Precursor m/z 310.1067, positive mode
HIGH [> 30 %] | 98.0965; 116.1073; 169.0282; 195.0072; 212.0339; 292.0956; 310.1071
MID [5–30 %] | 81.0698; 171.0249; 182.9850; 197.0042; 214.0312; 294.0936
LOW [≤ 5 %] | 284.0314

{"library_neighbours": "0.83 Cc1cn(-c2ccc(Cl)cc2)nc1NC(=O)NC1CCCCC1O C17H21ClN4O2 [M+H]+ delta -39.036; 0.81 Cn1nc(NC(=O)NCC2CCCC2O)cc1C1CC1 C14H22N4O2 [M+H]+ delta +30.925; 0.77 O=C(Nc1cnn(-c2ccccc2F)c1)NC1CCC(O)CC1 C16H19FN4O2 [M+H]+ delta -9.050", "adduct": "[M+H]+", "neutral_mass": "309.0993", "candidate_formulas": "C13H16ClN5O2 (+0.6 ppm), C8H13F2N7O4 (-0.9 ppm), C13H24ClNOS2 (+2.1 ppm), C11H21ClN3O3P (-4.8 ppm), C12H20ClNO6 (+4.9 ppm); 48 CHNOPSFCl formulas within 10 ppm", "formula": "C13H16ClN5O2", "fragments": "292.0956 C13H15ClN5O+, 212.0339 C7H7ClN5O+, 195.0072 C7H4ClN4O+, 116.1073 C6H14NO+, 98.0965 C6H12N+", "name": "3-{6-chloro-[1,2,4]triazolo[1,5-a]pyridin-2-yl}-1-(2-hydroxycyclohexyl)urea", "smiles": "C1CCC(O)C(NC(=O)Nc2nc3ccc(Cl)cn3n2)C1", "instrument": "Bruker timsTOF Pro 2", "collision_energy": "20 eV", "ccs": "170.4"}
